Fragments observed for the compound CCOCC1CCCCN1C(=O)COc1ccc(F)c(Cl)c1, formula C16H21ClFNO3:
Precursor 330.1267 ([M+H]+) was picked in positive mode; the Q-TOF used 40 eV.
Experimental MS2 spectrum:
mz | height | label
--- | --- | ---
69.057 | 5 | C4H7N+
81.070 | 4 | C6H9+
82.065 | 60 | C5H8N+
96.081 | 23 | C6H10N+
97.089 | 100 | C6H11N+
111.068 | 6 | C6H9NO+
111.105 | 12 | C7H13N+
124.076 | 7 | C7H10NO+
126.092 | 5 | C7H12NO+
131.006 | 4 | C6H5ClF+
138.092 | 11 | C8H12NO+
139.100 | 58 | C8H13NO+
159.001 | 12 | C7H5ClFO+
